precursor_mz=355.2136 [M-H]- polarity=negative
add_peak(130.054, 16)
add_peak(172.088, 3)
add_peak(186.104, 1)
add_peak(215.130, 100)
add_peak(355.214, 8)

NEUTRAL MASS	356.2212
CANDIDATE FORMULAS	C20H28N4O2 (-1.0 ppm), C15H29ClN8 (+1.4 ppm), C15H28F4N4O (+2.7 ppm), C17H34F2O3S (+3.4 ppm); 34 CHNOPSFCl formulas within 10 ppm
FORMULA	C20H28N4O2
FRAGMENTS	215.130 C12H15N4-, 172.088 C10H10N3-, 130.054 C8H6N2-
NAME	1-{4-[(1H-1,3-benzodiazol-2-yl)methyl]piperazin-1-yl}-3-(oxan-2-yl)propan-1-one
SMILES	O=C(CCC1CCCCO1)N1CCN(Cc2nc3ccccc3[nH]2)CC1
INSTRUMENT	Bruker timsTOF Pro 2
COLLISION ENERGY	40 eV
CCS	182.6
